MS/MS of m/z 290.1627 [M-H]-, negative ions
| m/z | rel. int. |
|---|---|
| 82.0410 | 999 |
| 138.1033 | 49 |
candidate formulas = C14H21N5O2 (+1.6 ppm), C13H26ClN3O2 (-4.7 ppm), C13H25NO6 (+6.1 ppm); 9 CHNOPSFCl formulas within 10 ppm
formula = C14H21N5O2
precursor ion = C14H20N5O2-
fragments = 138.1033 C7H12N3-, 82.0410 C3H4N3-
groups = urea, pyrazole
smiles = CCCCn1nccc1NC(=O)NCc1c(C)noc1C
instrument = Bruker timsTOF Pro 2
collision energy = 40 eV
ccs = 174.3
